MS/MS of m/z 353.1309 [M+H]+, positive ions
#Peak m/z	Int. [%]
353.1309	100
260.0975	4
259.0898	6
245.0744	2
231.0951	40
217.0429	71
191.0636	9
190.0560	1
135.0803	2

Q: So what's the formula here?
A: C20H20N2O2S
Q: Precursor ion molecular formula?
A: C20H21N2O2S+
Q: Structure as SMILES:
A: CCC(Oc1ccccc1)C(=O)Nc1nc(-c2ccccc2)c(C)s1
Q: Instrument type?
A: Orbitrap ID-X
Q: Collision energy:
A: 20% (normalized)
